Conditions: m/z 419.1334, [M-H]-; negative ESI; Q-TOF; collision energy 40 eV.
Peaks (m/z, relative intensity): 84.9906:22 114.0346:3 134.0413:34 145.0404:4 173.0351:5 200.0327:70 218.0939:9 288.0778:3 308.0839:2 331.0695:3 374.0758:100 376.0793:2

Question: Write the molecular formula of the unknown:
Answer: C20H19F3N4O3
Question: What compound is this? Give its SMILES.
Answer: CN(C)C(=O)Nc1cccc(CNC(=O)c2cc3c(OC(F)(F)F)cccc3[nH]2)c1
